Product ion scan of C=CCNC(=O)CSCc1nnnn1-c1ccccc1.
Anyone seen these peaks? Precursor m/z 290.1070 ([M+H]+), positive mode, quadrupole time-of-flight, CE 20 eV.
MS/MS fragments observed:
Peak m/z	Abund	ion
70.065	45	C4H8N+
99.027	12
130.033	10	C5H8NOS+
131.061	57
132.069	64
144.049	100	C6H10NOS+
148.023	15
163.033	53
177.050	9
233.050	25	C10H9N4OS+
247.089	11
290.107	14	C13H16N5OS+
CCS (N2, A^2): 166.7
